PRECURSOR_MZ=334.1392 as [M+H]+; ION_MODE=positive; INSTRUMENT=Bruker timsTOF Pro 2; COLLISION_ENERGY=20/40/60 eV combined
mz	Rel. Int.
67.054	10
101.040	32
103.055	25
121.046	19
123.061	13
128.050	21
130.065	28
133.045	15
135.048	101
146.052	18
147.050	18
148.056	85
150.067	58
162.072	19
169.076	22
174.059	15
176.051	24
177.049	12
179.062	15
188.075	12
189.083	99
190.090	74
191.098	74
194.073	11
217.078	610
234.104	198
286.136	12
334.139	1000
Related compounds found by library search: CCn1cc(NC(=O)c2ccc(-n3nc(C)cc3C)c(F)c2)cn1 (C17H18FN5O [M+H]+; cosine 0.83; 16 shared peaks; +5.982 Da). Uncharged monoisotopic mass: 333.1311. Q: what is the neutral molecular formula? C17H20FN3OS. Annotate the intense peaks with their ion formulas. 234.104 C12H13FN3O+, 217.078 C12H10FN2O+, 135.048 C8H6FN+. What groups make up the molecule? amide; thioether; benzene ring; pyrazole; aryl fluoride. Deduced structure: Cc1cc(C)n(-c2ccc(C(=O)NC3CCSCC3)cc2F)n1.
